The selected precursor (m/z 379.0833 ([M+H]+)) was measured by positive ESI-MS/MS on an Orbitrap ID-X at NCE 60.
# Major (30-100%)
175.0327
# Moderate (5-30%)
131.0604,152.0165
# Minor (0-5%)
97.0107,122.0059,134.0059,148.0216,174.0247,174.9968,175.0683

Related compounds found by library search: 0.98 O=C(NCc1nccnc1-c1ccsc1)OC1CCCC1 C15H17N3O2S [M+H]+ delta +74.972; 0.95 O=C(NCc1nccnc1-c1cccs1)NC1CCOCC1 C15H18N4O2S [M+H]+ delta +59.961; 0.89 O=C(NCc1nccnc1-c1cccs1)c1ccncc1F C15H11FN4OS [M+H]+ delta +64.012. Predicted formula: C17H13F3N4OS. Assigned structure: c1(NC(=O)NCc2nccnc2-c2ccsc2)ccc(C(F)(F)F)cc1.
